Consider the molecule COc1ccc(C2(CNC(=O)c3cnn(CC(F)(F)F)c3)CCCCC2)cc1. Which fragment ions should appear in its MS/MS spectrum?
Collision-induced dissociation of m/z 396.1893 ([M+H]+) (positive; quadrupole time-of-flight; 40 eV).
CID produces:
peak	Ion m/z	Rel. Int. [%]	label
1	95.0863	8	C7H11+
2	121.0658	100
3	151.0489	3	C5H6F3N2+
4	177.0279	68	C6H4F3N2O+
5	194.0546	24	C6H7F3N3O+
